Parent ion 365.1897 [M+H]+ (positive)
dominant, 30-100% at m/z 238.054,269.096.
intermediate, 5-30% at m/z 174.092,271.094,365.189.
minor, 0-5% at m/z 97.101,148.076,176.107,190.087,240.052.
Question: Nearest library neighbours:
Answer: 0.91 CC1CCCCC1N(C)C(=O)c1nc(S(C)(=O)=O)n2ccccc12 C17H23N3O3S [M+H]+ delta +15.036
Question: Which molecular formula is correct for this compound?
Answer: C19H28N2O3S
Question: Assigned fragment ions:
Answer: 269.096 C12H17N2O3S+; 238.054 C11H12NO3S+; 174.092 C11H12NO+
Question: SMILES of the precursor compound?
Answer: CC(=O)N1CCCc2cc(S(=O)(=O)N(C)C3CCC(C)CC3)ccc21
Question: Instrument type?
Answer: Bruker timsTOF Pro 2
Question: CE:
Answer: 20 eV
Question: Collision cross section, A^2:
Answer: 187.6
